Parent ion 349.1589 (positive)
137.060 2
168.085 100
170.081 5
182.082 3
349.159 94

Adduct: [M+H]+
Candidate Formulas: C8H20ClF3N10 (+0.9 ppm), C12H23F3N2O6 (+2.3 ppm), C18H24N2O3S (+2.5 ppm); 67 CHNOPSFCl formulas within 10 ppm
Formula: C18H24N2O3S
Fragments: 168.085 C9H14NS+
Smiles: COc1ccccc1OCC(=O)NC(C)c1nc(C(C)(C)C)cs1
Instrument: Bruker timsTOF Pro 2
Collision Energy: 20 eV
Ccs: 182.5
